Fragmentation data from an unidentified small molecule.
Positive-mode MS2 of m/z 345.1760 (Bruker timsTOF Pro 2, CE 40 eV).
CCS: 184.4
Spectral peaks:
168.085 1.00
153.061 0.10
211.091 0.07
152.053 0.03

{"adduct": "[M+H]+", "precursor_ion": "C15H26FN4O2S+", "fragments": "168.085 C9H14NS+", "formula": "C15H25FN4O2S", "smiles": "CC(NC(=O)NC(C)c1nc(C(C)(C)C)cs1)C(=O)NCCF"}
